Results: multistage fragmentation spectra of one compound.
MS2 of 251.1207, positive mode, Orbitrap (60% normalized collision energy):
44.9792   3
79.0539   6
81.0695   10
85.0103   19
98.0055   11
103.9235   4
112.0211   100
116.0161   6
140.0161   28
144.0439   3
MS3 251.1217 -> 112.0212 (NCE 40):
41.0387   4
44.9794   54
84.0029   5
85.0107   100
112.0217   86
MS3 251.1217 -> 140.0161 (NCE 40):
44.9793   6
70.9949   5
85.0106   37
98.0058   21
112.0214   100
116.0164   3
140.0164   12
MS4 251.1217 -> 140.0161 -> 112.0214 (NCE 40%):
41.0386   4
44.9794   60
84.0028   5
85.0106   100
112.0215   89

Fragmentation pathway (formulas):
C13H19N2OS+ -(C8H13NO)-> C5H6NS+
C13H19N2OS+ -(C7H13N)-> C6H6NOS+ -(CO)-> C5H6NS+
1. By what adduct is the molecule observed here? [M+H-H2O]+
2. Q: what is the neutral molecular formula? C13H20N2O2S
3. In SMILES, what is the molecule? CN(CC1(O)CCCC1)C(=O)CCc1cscn1
